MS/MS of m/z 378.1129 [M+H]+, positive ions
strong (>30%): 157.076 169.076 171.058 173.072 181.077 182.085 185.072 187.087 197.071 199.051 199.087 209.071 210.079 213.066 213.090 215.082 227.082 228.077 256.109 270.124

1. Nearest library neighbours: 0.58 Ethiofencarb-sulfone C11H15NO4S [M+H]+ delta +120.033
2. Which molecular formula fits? C17H19N3O5S
3. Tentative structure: Cc1cc(-c2cc(C(=O)NCCS(C)(=O)=O)c3c(C)noc3n2)c(C)o1
4. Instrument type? Bruker timsTOF Pro 2
5. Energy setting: 60 eV
6. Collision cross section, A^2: 185.4
